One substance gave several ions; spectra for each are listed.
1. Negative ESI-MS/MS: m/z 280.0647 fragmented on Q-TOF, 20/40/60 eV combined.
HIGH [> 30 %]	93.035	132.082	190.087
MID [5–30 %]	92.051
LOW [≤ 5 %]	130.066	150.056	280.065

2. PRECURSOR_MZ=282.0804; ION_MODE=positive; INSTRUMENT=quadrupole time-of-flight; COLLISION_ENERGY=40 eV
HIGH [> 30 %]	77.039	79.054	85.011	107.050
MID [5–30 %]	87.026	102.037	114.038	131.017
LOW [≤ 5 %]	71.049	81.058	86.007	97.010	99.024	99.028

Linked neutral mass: 281.0720 from 280.0647 as [M-H]-, 281.0731 from 282.0804 as [M+H]+
Formula: C13H15NO4S
Fragments: from the [M+H]+ precursor, 114.038 C5H8NS+; 107.050 C7H7O+; 85.011 C4H5S+; 79.054 C6H7+; 77.039 C6H5+
Smiles: O=C(COc1ccccc1)NC1(C(=O)O)CCSC1
